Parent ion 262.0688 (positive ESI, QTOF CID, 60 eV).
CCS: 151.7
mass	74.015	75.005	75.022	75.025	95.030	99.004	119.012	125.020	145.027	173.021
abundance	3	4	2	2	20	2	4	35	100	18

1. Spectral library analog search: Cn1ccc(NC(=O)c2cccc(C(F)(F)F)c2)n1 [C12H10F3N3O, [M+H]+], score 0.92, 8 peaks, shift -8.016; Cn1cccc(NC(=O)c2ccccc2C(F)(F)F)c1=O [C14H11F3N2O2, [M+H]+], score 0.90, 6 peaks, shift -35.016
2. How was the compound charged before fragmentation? [M+H]+
3. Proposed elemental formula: C11H10F3NO3
4. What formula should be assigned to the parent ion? C11H11F3NO3+
5. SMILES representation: FC(F)c1ccc(F)c(C(=O)NC(C)C(=O)O)c1
